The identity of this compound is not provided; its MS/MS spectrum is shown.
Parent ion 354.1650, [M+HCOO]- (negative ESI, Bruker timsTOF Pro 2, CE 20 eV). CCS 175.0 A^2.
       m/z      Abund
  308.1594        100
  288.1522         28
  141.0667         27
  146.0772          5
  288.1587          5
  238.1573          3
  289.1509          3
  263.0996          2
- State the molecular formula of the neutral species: C13H22F3N3O2
- Translate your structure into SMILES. CC(NC(=O)NC(C1CCCC1)C(F)(F)F)C(=O)N(C)C
